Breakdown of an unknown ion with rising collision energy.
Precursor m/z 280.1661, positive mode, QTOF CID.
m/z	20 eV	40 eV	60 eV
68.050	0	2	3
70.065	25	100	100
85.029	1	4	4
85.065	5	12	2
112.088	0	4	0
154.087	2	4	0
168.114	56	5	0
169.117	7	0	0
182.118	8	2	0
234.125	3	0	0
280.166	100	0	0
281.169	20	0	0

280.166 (C14H22N3O3+) dominates at low energy and 70.065 (C4H8N+) at high energy.
{"adduct": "[M+H]+", "fragments": "168.114 C8H14N3O+, 85.065 C5H9O+, 70.065 C4H8N+", "formula": "C14H21N3O3", "smiles": "CCOC1CC1C(=O)N1CCCC1c1noc(CC)n1"}
